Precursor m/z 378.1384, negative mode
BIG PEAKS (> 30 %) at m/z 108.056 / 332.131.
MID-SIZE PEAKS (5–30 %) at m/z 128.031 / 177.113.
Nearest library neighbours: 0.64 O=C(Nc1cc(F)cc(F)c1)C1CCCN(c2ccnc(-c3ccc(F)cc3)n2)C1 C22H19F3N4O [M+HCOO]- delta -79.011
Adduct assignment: [M+HCOO]-
Candidate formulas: C16H17F2N5O (+0.2 ppm), C15H21F2NO5 (+4.3 ppm), C8H24FN7O2S2 (-4.5 ppm); 24 CHNOPSFCl formulas within 5 ppm
Formula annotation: C16H17F2N5O
What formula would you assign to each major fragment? 332.131 C16H16F2N5O-
Inferred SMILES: Cc1ccc(N2CCN(C(=O)Nc3cc(F)cc(F)c3)CC2)nn1
What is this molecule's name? N-(3,5-difluorophenyl)-4-(6-methylpyridazin-3-yl)piperazine-1-carboxamide
MS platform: Orbitrap ID-X
Energy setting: NCE 15/20/60 merged
